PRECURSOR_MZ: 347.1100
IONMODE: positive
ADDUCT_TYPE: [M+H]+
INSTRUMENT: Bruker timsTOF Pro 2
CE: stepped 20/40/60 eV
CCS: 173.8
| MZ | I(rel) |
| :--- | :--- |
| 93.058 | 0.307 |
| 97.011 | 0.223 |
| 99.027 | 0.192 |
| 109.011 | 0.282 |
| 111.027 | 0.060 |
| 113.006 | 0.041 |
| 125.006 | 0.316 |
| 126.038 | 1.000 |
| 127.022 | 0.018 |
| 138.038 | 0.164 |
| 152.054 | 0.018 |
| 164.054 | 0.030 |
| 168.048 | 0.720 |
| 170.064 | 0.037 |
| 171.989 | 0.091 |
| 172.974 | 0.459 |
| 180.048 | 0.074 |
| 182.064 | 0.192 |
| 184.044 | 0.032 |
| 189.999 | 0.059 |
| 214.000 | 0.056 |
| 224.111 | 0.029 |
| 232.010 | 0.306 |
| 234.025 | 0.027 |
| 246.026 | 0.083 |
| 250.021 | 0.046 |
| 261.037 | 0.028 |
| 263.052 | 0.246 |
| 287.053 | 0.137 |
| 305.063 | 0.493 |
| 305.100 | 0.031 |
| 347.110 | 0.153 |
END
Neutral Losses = C3H6 (propene) to 305.063
Formula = C14H22N2O4S2
Smiles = N1(S(=O)(=O)c2ccc(CCNC(C)=O)s2)CC(OC(C)C)C1
